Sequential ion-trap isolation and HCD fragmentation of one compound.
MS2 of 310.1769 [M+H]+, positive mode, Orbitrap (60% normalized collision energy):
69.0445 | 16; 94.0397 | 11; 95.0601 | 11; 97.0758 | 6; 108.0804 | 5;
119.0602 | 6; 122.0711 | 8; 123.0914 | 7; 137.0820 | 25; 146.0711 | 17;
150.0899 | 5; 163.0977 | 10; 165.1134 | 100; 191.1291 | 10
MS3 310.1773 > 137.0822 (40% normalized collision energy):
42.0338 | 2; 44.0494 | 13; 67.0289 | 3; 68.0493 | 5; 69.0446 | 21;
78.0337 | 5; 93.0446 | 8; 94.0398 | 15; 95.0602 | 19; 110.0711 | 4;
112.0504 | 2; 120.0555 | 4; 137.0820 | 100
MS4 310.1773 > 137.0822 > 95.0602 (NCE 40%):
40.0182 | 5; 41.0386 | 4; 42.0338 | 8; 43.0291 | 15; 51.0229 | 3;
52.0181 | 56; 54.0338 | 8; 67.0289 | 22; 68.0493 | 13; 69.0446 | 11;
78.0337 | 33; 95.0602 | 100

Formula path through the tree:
C16H20N7+ -(C10H11N3)-> C6H9N4+ -(CH2N2)-> C5H7N2+
{"formula": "C16H19N7", "name": "3-{4-[4-(ethylamino)pyrimidin-2-yl]piperazin-1-yl}pyridine-2-carbonitrile", "smiles": "c1(N2CCN(c3nccc(NCC)n3)CC2)cccnc1C#N"}
